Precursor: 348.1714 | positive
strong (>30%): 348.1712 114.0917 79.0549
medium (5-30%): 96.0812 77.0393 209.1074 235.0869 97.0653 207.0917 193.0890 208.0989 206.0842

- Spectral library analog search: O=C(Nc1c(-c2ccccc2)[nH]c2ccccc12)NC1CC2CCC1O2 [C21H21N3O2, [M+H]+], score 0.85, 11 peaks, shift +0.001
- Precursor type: [M+H]+
- Possible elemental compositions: C21H21N3O2 (+2.2 ppm), C13H22F5N3O2 (+2.6 ppm), C11H22FN9OS (-3.1 ppm), C17H27ClFNO3 (-6.4 ppm), C12H28F2N3O2PS (+9.6 ppm); 52 CHNOPSFCl formulas within 10 ppm
- What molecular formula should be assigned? C21H21N3O2
- Best-matching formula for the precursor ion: C21H22N3O2+
- What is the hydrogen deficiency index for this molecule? 13
- SMILES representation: O=C(Nc1c(-c2ccccc2)[nH]c2ccccc12)N1CC2C(CO)C2C1
- Instrument: Bruker timsTOF Pro 2
- CE: 20/40/60 eV combined
- CCS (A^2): 187.7
